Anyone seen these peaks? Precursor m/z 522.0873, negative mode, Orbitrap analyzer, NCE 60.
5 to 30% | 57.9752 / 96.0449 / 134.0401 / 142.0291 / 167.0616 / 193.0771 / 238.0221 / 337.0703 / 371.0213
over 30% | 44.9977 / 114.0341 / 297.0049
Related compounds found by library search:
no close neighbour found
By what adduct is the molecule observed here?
[M+HCOO]-
Exact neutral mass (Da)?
477.0883
Possible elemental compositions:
C15H28NO10PS2 (-0.3 ppm), C22H19F3N3O2PS (+0.7 ppm), C14H24NO15P (+1.6 ppm), C21H15F4N5O2S (+1.8 ppm); 200 CHNOPSFCl formulas within 5 ppm
Chemical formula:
C21H15F4N5O2S
Which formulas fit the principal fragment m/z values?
96.0449 C5H6NO-, 57.9752 CNS-
IHD?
15
Chemical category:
Imidazolidines
What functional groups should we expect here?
amide, lactam, aniline nitrogen, nitrile, benzene ring, pyridine, trifluoromethyl
Name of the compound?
apalutamide
Structure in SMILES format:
CNC(=O)c1ccc(N2C(=S)N(c3cnc(C#N)c(C(F)(F)F)c3)C(=O)C23CCC3)cc1F
